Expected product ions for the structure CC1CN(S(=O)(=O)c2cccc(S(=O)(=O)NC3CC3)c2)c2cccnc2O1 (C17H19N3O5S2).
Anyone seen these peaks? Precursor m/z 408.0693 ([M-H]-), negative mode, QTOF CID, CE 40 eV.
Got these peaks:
+++ [>30%]: m/z 195.036
++ [5-30%]: m/z 123.999 139.994 141.002 167.017 204.963 223.986
+ [<5%]: m/z 63.963 119.005 138.986 149.072 168.024
